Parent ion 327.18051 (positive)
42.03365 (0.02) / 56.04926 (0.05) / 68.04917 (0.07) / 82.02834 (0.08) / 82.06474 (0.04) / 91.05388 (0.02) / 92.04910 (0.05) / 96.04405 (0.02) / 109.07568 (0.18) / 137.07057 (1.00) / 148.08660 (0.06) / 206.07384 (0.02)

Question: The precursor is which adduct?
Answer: [M+H]+
Question: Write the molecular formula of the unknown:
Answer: C18H22N4O2
Question: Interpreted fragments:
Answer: 148.08660 C8H10N3+, 137.07057 C7H9N2O+, 109.07568 C6H9N2+, 82.02834 C4H4NO+, 68.04917 C4H6N+
Question: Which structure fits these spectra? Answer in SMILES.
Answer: CCc1nn(C)cc1C(=O)NC1CCC(=O)NC1c1ccccc1
Question: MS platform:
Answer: Orbitrap ID-X
Question: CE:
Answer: 60% (normalized)
